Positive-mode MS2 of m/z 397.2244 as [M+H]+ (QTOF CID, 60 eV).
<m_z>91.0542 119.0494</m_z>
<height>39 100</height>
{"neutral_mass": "396.2161", "formula": "C22H28N4O3", "smiles": "Cc1cccc(C(=O)N2CCCC2C(=O)NC2CC(Cn3cccn3)CC2O)c1"}
